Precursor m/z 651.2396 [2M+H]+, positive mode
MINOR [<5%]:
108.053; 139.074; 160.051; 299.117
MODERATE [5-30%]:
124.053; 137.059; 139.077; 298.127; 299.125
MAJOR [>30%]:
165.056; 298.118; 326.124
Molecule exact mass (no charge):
325.1175
What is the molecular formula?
C16H15N5O3
Which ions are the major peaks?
326.124 C16H16N5O3+; 165.056 C9H9O3+; 139.077 C8H11O2+; 137.059 C8H9O2+
In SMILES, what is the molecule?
COc1cc(OC)cc(C(=O)Nc2cccc(-c3nnn[nH]3)c2)c1
Which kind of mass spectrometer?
Bruker timsTOF Pro 2
CE:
stepped 20/40/60 eV
Collision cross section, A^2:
251.1
